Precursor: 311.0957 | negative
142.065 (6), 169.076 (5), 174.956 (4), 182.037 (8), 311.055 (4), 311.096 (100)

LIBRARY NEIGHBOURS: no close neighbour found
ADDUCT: [M-H]-
NEUTRAL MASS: 312.1029
CANDIDATE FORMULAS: C18H17ClN2O (+0.1 ppm), C9H13FN10S (+0.1 ppm), C17H17N2O2P (+0.7 ppm); 24 CHNOPSFCl formulas within 5 ppm
FORMULA: C18H17ClN2O
NAME: N-[(3-CHLOROPHENYL)METHYL]-3-(1H-INDOL-6-YL)PROPANAMIDE
SMILES: O=C(CCc1ccc2cc[nH]c2c1)NCc1cccc(Cl)c1
INSTRUMENT: Orbitrap ID-X
COLLISION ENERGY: stepped or merged NCE 20/45/60
